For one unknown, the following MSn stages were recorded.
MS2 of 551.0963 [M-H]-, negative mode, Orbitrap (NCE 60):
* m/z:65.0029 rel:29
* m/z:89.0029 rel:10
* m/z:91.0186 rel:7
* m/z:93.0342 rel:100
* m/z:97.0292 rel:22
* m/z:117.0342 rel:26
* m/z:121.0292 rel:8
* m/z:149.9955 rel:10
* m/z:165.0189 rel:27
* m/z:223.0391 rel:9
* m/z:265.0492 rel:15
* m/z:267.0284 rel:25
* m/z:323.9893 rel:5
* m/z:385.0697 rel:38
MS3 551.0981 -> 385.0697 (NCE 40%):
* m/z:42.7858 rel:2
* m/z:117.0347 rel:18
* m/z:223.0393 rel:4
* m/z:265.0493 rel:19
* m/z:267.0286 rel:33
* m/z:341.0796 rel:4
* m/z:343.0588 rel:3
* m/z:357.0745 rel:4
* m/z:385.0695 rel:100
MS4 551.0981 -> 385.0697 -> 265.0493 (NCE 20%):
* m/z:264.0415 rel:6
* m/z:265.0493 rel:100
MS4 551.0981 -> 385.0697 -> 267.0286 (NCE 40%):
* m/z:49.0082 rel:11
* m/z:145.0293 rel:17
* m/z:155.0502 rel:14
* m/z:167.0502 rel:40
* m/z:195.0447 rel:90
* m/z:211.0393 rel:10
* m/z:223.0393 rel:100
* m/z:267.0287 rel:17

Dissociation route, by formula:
C31H19O10- -(C8H6O4)-> C23H13O6- -(C7H4O2)-> C16H9O4-
C31H19O10- -(C8H6O4)-> C23H13O6- -(C8H6O)-> C15H7O5-
FORMULA	C31H20O10
SMILES	COc1cc(O)c2c(=O)c(-c3c(O)cc(O)c4c(=O)cc(-c5ccc(O)cc5)oc34)c(-c3ccc(O)cc3)oc2c1
NAME	3-[5,7-dihydroxy-2-(4-hydroxyphenyl)-4-oxochromen-8-yl]-5-hydroxy-2-(4-hydroxyphenyl)-7-methoxychromen-4-one
